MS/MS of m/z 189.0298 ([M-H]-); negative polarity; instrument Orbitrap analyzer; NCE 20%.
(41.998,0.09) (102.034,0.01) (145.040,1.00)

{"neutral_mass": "190.0378", "formula": "C9H6N2O3", "fragments": "145.040 C8H5N2O-; 41.998 CNO-", "neutral_losses": "CO2 (carbon dioxide) to 145.040", "smiles": "O=C(O)c1n[nH]c(=O)c2ccccc12"}
